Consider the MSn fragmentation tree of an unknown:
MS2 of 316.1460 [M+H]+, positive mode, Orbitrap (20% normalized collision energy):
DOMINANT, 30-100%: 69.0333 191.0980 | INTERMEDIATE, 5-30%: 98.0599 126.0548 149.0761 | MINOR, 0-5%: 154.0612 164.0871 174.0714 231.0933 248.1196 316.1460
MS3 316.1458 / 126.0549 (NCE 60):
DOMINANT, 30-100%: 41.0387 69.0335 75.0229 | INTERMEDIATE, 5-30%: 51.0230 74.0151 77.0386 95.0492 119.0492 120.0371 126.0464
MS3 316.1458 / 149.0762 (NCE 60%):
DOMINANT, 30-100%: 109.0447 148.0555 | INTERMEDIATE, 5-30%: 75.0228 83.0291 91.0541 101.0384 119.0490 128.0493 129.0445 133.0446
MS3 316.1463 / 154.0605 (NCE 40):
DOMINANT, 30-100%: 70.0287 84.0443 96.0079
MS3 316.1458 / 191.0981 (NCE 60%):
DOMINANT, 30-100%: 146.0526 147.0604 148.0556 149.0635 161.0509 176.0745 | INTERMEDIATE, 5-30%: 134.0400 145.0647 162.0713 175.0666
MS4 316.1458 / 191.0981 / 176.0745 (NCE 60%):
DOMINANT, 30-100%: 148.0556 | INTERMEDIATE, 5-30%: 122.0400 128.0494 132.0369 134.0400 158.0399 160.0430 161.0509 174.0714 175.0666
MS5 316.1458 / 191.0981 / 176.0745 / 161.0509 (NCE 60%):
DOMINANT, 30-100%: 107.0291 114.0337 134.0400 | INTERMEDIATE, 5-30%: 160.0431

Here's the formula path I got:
C17H19FN3O2+, minus C7H9N3O2 gives C10H10F+
C17H19FN3O2+, minus C11H11F gives C6H8N3O2+
C17H19FN3O2+, minus C6H7NO2 gives C11H12FN2+, minus CH3 gives C10H9FN2+, minus CH3 gives C9H6FN2+
{"formula": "C17H18FN3O2", "smiles": "Cc1ccc(F)cc1C1(c2noc(CNC(=O)C3CC3)n2)CC1"}
